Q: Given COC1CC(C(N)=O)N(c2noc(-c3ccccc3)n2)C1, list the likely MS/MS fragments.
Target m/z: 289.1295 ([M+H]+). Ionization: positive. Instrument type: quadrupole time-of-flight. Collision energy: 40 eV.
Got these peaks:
77.039 <13> (C6H5+)
105.034 <100>
212.083 <11> (C12H10N3O+)
244.108 <2> (C13H14N3O2+)
CCS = 163.5
